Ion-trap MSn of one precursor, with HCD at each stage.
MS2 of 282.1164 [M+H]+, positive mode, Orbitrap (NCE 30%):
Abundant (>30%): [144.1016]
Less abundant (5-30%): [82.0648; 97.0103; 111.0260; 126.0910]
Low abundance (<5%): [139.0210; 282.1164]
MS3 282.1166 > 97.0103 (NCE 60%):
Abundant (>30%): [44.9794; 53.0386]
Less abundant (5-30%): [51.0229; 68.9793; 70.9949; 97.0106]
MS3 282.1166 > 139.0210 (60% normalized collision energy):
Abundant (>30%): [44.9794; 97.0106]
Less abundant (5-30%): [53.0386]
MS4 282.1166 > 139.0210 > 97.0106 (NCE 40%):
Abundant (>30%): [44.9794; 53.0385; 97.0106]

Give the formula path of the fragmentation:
C14H20NO3S+ -(C9H15NO3)-> C5H5S+
C14H20NO3S+ -(C7H13NO2)-> C7H7OS+ -(C2H2O)-> C5H5S+
What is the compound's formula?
C14H19NO3S
SMILES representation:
O=C(O)CC1CCN(C(=O)CCc2ccsc2)CC1
